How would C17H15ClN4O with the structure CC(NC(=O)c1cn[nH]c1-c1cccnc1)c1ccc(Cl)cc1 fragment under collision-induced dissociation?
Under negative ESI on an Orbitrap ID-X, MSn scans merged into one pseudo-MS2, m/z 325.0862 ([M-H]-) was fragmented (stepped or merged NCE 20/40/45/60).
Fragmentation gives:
40.019 (0.05) = C2H2N- / 65.014 (0.07) = C3HN2- / 116.051 (0.14) = C8H6N- / 144.057 (1.00) = C8H6N3- / 185.047 (0.02) = C9H5N4O- / 325.086 (0.29) = C17H14ClN4O-
